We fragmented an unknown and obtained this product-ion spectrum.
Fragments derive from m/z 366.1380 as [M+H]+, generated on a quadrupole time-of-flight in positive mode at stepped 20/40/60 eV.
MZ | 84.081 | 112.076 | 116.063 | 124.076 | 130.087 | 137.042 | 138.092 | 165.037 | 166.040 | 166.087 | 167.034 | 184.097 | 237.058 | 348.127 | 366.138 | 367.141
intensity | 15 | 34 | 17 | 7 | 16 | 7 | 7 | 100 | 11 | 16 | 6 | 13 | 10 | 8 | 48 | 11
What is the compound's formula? C18H23NO5S. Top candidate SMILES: O=C(O)C1CCCN(C(=O)CCS(=O)(=O)c2ccc3c(c2)CCC3)C1.
